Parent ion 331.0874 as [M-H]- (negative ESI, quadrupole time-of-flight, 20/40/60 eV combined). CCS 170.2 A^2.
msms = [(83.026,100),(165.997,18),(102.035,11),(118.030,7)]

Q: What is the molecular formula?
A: C15H16N4O3S
Q: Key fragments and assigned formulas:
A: 165.997 C7H4NO2S-; 118.030 C7H4NO-; 102.035 C7H4N-; 83.026 C3H3N2O-
Q: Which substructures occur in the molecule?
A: nitrile, sulfonamide, benzene ring
Q: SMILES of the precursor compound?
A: Cc1nc(C2(NS(=O)(=O)c3ccc(C#N)cc3)CCCC2)no1
